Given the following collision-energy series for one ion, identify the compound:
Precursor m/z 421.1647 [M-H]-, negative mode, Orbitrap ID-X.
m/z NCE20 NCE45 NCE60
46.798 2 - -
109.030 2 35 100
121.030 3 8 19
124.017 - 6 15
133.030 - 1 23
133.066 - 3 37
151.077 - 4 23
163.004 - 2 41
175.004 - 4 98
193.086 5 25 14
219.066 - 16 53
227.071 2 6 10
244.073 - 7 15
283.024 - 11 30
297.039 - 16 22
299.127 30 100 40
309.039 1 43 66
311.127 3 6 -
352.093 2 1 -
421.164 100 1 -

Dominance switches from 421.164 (C25H25O6-) to 109.030 (C6H5O2-) across the collision energy range.
Fragments	309.039 C17H9O6-, 299.127 C18H19O4-, 297.039 C16H9O6-, 283.024 C15H7O6-, 244.073 C14H12O4-, 109.030 C6H5O2-
Formula	C25H26O6
Class	Phenylpropanoids and polyketides > Flavonoids > Flavones
Name	Mulberrin
Smiles	CC(C)=CCc1c(-c2ccc(O)cc2O)oc2c(CC=C(C)C)c(O)cc(O)c2c1=O
